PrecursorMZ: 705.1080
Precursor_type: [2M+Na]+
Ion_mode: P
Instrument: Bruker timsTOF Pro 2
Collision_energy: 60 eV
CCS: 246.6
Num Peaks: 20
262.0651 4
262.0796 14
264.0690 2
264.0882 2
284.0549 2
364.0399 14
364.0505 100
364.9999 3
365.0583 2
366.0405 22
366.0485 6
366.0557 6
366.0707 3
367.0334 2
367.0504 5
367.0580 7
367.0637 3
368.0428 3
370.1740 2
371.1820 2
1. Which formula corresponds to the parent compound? C14H16ClN3O3S
2. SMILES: Cc1nn(-c2ccc(Cl)cc2)cc1C(=O)NCCS(C)(=O)=O
